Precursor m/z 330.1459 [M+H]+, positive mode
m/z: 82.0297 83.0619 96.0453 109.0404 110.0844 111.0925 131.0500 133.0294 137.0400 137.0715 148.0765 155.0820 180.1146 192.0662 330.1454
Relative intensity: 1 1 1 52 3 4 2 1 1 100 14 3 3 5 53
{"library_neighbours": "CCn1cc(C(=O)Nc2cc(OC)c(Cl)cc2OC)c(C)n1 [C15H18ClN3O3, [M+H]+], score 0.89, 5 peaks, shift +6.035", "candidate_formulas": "C10H25ClN5O3P (+0.8 ppm), C17H19N3O4 (+3.2 ppm), C17H19F4NO (-5.0 ppm), C17H20ClN5 (-6.4 ppm), C13H21FN5O2P (-9.3 ppm); 47 CHNOPSFCl formulas within 10 ppm", "formula": "C17H19N3O4", "fragments": "192.0662 C10H10NO3+; 180.1146 C9H14N3O+; 148.0765 C9H10NO+; 137.0715 C7H9N2O+; 111.0925 C6H11N2+; 110.0844 C6H10N2+; 109.0404 C5H5N2O+", "smiles": "CCn1cc(C(=O)N2CCOc3ccccc3C2C(=O)O)c(C)n1", "instrument": "Bruker timsTOF Pro 2", "collision_energy": "20/40/60 eV combined"}
